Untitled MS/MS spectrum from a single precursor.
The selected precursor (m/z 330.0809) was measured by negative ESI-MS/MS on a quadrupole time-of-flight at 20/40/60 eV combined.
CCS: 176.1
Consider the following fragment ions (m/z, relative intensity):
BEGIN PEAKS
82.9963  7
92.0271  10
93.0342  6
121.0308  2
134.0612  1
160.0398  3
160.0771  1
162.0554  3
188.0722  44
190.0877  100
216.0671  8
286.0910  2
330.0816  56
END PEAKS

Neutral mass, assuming [M-H]-: 330.0809 + 1.0073 = 331.0882 Da.
Formula: C17H17NO4S, +1.0 ppm, RDBE 10 (one of 67 candidates at 10 ppm).
Peak-by-peak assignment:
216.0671 C12H10NO3-, loss of C5H6OS
190.0877 C11H12NO2-, loss of C6H4O2S
188.0722 C11H10NO2-, loss of C6H6O2S
160.0398 C9H6NO2-, loss of C8H10O2S
93.0342 C6H5O-, loss of C11H11NO3S
92.0271 C6H4O-, loss of C11H12NO3S
82.9963 C4H3S-, loss of C13H13NO4
Annotated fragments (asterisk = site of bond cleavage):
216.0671 *c1cccc(C(=O)N2CCCC2C(=O)O)c1
190.0877 *Oc1cccc(C(=O)N2CCCC2*)c1
188.0722 *Oc1cccc(C(=O)N2CCCC2*)c1
93.0342 *Oc1cccc(*)c1
The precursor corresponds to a C17H17NO4S species with structure O=C(O)C1CCCN1C(=O)c1cccc(OCc2cccs2)c1.
